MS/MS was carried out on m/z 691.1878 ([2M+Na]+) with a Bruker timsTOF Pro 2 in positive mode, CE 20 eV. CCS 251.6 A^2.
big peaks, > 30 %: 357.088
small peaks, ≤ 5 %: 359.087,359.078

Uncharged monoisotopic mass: 334.0987. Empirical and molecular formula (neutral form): C16H18N2O4S. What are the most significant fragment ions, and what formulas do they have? 357.088 C16H18N2NaO4S+.
